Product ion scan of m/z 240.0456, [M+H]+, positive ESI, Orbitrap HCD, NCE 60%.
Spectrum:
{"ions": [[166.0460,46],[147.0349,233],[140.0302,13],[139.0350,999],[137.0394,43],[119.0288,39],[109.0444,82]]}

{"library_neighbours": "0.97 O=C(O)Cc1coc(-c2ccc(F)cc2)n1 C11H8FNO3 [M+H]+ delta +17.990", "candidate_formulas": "C14H6FNO2 (+0.3 ppm), C7H6FN7S (-2.6 ppm), C6H10FN3O4S (+3.0 ppm), C9H7ClFN5 (+3.9 ppm), C11H7F2NO3 (-4.5 ppm); 11 CHNOPSFCl formulas within 5 ppm", "formula": "C11H7F2NO3", "groups": "carboxylic acid, benzene ring, aryl fluoride", "smiles": "O=C(O)Cc1coc(-c2ccc(F)c(F)c2)n1"}
